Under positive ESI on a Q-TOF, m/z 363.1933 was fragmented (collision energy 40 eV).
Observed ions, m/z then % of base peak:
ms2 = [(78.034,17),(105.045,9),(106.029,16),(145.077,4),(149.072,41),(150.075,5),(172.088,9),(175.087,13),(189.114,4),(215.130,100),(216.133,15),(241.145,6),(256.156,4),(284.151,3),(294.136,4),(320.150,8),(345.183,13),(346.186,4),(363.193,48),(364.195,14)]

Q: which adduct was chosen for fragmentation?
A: [M+H]+
Q: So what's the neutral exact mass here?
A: 362.1855
Q: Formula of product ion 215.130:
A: C12H15N4+
Q: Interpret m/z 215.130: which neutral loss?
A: C8H8N2O
Q: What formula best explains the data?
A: C20H22N6O
Q: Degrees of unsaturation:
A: 13
Q: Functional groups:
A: amide, benzene ring, pyridine, piperazine, pyrimidine
Q: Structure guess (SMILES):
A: CN(C)c1nc(N2CCN(C(=O)c3ccccn3)CC2)nc2ccccc12
